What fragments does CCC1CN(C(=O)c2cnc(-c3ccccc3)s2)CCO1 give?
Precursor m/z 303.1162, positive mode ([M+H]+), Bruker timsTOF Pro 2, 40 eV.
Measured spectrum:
303.1164, 100 [C16H19N2O2S+] | 121.0112, 39 | 162.0378, 23 [C9H8NS+] | 70.0289, 22 [C3H4NO+] | 104.0498, 22 | 190.0328, 16 [C10H8NOS+] | 160.0217, 16 [C9H6NS+] | 188.0167, 7 [C10H6NOS+] | 175.0450, 6 | 114.0920, 6 [C6H12NO+] | 217.0430, 5 [C11H9N2OS+] | 138.0921, 5
